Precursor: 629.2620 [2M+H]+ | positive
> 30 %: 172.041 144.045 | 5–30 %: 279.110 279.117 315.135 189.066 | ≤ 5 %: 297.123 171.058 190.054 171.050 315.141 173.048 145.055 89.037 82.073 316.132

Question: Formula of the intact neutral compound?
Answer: C17H18N2O4
Question: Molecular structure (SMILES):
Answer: O=C(NC1CCCC(C(=O)O)C1)c1cc2ccccc2c(=O)[nH]1
Question: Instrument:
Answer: Bruker timsTOF Pro 2
Question: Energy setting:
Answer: 60 eV
Question: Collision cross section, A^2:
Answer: 262.7
